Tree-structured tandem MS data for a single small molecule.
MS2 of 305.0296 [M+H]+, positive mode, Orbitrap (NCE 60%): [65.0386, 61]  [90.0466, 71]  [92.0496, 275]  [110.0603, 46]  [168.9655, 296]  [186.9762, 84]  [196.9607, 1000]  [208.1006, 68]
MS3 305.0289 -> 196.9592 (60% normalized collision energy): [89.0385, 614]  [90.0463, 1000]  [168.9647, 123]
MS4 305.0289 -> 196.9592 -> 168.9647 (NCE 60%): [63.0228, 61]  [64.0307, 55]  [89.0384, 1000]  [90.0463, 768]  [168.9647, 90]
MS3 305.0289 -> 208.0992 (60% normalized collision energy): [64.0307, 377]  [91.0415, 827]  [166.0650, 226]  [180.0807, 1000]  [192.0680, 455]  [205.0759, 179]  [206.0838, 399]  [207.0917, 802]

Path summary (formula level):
C14H14BrN2O+ -(C6H8N2)-> C8H6BrO+ -(CO)-> C7H6Br+
C14H14BrN2O+ -(BrH2O)-> C14H12N2+
formula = C14H13BrN2O
smiles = Cc1ccc(C(=O)NCc2cccnc2)cc1Br
